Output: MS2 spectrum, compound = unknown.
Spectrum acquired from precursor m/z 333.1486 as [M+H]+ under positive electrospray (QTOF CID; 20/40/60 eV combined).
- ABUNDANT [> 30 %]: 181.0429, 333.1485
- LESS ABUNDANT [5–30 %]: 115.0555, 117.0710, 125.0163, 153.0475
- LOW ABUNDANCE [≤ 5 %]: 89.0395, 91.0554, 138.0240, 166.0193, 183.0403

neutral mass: 332.1404
fragments: 181.0429 C10H10ClO+, 153.0475 C9H10Cl+, 125.0163 C7H6Cl+, 117.0710 C9H9+, 115.0555 C9H7+
diagnostic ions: 125.0163 = chlorobenzyl; 91.0554 = benzyl/tropylium
formula: C17H21ClN4O
rdbe: 9
groups: amide, benzene ring, piperidine, aryl chloride
smiles: CC(C)c1ccc(C(=O)N2CCCC(c3nnc[nH]3)C2)cc1Cl
